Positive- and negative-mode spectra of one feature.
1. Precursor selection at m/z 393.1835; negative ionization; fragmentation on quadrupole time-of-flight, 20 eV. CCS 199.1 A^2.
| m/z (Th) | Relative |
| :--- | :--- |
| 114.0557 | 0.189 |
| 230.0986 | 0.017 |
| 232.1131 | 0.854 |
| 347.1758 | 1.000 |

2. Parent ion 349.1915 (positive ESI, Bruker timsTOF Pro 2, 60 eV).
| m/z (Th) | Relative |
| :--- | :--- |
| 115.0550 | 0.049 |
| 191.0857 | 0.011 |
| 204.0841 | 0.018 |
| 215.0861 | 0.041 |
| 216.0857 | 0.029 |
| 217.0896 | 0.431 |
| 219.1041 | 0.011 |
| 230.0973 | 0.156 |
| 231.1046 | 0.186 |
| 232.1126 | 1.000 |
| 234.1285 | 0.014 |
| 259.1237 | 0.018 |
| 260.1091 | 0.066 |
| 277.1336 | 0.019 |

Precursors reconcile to 348.1853 from 393.1835 as [M+HCOO]-; 348.1842 from 349.1915 as [M+H]+.
What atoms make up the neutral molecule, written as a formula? C22H24N2O2. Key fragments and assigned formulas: from the [M+H]+ precursor, 260.1091 C18H14NO+; 232.1126 C17H14N+; 231.1046 C17H13N+; 230.0973 C17H12N+; 217.0896 C16H11N+. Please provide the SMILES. Cc1nc2ccccc2c(-c2ccccc2)c1CC(=O)NC(C)(C)CO.
